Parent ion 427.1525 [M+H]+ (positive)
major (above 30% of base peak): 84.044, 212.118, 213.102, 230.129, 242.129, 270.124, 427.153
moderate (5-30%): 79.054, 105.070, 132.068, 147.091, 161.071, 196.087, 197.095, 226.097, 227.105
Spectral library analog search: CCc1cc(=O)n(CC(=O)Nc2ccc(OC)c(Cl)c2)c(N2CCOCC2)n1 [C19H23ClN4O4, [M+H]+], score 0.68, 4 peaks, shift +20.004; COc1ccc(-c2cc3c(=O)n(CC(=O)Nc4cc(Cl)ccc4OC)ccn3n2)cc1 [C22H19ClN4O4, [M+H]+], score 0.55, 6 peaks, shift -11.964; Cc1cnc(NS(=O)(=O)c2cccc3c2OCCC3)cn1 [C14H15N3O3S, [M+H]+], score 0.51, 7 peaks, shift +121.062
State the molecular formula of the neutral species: C22H23ClN4O3
Write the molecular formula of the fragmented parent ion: C22H24ClN4O3+
Molecular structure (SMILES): COc1ccc(NC(=O)Cn2c(Nc3cc(C)cc(C)c3)nc(C)cc2=O)cc1Cl
MS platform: Orbitrap ID-X, MSn scans merged into one pseudo-MS2
Energy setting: NCE 20/30/40/60 merged
